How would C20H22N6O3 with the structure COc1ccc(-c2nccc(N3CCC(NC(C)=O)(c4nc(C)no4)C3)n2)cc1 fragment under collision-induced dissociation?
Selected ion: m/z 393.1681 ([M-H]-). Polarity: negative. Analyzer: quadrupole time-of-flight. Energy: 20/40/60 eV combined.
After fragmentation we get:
118.029: 2; 185.060: 5; 200.083: 7; 210.067: 5; 240.114: 2; 267.125: 10; 309.136: 100; 393.168: 36
